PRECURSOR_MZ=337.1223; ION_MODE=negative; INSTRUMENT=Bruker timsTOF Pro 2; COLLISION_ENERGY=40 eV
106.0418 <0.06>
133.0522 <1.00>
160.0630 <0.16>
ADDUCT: [M-H]-
FORMULA: C17H15FN6O
SMILES: O=C(Nc1cccnc1-n1cncn1)NC1CC1c1ccc(F)cc1
NAME: 3-[(1R,2S)-2-(4-fluorophenyl)cyclopropyl]-1-[2-(1H-1,2,4-triazol-1-yl)pyridin-3-yl]urea
